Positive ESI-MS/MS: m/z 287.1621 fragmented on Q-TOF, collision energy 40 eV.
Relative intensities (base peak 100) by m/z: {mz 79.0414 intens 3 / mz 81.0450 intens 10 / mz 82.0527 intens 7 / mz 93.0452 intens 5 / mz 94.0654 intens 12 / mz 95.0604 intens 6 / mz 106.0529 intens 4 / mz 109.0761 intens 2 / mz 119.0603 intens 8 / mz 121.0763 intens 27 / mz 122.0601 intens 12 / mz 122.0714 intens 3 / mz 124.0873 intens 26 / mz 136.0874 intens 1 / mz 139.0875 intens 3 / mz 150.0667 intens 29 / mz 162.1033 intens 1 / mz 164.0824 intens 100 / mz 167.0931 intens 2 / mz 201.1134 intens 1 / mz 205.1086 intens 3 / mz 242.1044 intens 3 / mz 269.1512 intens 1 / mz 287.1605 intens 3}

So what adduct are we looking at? [M+H]+. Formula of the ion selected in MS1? C14H19N6O+. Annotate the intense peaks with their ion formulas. 164.0824 C8H10N3O+, 150.0667 C7H8N3O+, 121.0763 C7H9N2+. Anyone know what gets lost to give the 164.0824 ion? C6H9N3. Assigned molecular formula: C14H18N6O. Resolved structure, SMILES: CN(C)c1ccc(C(=O)NC2CCc3nccn3C2)nn1.
